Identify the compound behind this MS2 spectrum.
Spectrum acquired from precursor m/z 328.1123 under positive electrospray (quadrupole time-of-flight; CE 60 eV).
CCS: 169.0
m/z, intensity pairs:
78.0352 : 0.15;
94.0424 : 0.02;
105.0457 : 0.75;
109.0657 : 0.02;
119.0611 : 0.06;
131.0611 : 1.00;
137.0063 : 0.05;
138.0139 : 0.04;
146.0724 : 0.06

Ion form [M+H]+; neutral M computed as 328.1123 - 1.0073 = 327.1050.
Elemental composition C17H17N3O2S (+2.7 ppm, RDBE 11), picked from 58 formulas within 10 ppm.
What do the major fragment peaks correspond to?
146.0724 C8H8N3+, loss of C9H10O2S
137.0063 C7H5OS+, loss of C10H13N3O
131.0611 C8H7N2+, loss of C9H11NO2S
119.0611 C7H7N2+, loss of C10H11NO2S
Assigned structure COc1cccc(SCC(=O)NCc2cn3ccccc3n2)c1; molecular formula C17H17N3O2S.
